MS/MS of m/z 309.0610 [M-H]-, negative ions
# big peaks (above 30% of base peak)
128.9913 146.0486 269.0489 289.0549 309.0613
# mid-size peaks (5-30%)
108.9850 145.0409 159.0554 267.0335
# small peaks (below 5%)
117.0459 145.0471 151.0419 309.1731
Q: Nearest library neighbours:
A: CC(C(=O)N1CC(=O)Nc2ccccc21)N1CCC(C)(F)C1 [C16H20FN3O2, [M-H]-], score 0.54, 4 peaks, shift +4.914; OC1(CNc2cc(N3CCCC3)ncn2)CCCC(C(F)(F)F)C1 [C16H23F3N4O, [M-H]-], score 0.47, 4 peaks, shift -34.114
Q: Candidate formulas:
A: C15H13ClF2N2O (-0.6 ppm), C13H12F2N4OS (-5.5 ppm), C13H15ClN4OS (+8.9 ppm); 67 CHNOPSFCl formulas within 10 ppm
Q: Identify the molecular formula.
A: C15H13ClF2N2O
Q: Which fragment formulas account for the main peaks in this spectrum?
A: 289.0549 C15H11ClFN2O-, 269.0489 C15H10ClN2O-, 159.0554 C9H7N2O-, 146.0486 C8H6N2O-, 145.0409 C8H5N2O-, 128.9913 C6H3ClF-, 108.9850 C6H2Cl-
Q: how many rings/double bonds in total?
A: 9
Q: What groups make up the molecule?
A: amide; aniline nitrogen; benzene ring; aryl fluoride; aryl chloride
Q: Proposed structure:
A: CC(=O)Nc1cc(NCc2ccc(Cl)cc2F)ccc1F
Q: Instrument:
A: Bruker timsTOF Pro 2
Q: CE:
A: 20/40/60 eV combined
Q: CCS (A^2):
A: 169.1
